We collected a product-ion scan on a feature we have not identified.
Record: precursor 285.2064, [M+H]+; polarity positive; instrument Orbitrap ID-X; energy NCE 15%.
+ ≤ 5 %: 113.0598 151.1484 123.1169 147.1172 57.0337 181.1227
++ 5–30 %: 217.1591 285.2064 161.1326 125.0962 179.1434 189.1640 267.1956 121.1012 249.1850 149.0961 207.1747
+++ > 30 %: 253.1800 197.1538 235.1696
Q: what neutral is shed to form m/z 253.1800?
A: CH4O
Q: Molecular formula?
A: C16H28O4
Q: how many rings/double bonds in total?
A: 3
Q: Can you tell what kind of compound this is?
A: Oxepanes
Q: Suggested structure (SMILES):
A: CCCCCCC1OC23OC1CCC2CCC(O)C3O
